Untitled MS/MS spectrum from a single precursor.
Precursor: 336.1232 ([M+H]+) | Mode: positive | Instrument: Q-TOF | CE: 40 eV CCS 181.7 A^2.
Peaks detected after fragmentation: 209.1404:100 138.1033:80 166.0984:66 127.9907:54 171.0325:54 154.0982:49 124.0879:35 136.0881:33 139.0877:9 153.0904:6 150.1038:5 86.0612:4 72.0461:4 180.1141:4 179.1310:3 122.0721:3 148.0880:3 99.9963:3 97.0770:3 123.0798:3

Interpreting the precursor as [M+H]+ gives M = 336.1232 - 1.0073, i.e. 335.1159 Da.
For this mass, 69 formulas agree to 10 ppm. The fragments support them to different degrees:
C13H17N7O2S -1.6 ppm, 100%
C10H15F2N7O4 +1.7 ppm, 100%
C14H23Cl2N3O2 -2.4 ppm, 100%
C15H18ClN5O2 +3.0 ppm, 100%
Equal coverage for C15H18ClN5O2 and C13H17N7O2S in the MS/MS; the formula we report is C15H18ClN5O2 (+3.0 ppm, RDBE 9).
Subformula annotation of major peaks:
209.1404 C10H17N4O+, loss of C5H2ClNO
171.0325 C7H8ClN2O+, loss of C8H11N3O
154.0982 C7H12N3O+, loss of C8H7ClN2O
139.0877 C7H11N2O+, loss of C8H8ClN3O
138.1033 C7H12N3+, loss of C8H7ClN2O2
127.9907 C5H3ClNO+, loss of C10H16N4O
124.0879 C6H10N3+, loss of C9H9ClN2O2
Possible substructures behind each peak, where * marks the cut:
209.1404 *N1CCOC(c2ccnc(N(C)C)n2)C1
154.0982 *OC(*)c1ccnc(N(C)C)n1
138.1033 *C(*)c1ccnc(N(C)C)n1
127.9907 *C(=O)c1cc(Cl)c[nH]1
It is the C15H18ClN5O2 compound drawn as CN(C)c1nccc(C2CN(C(=O)c3cc(Cl)c[nH]3)CCO2)n1.
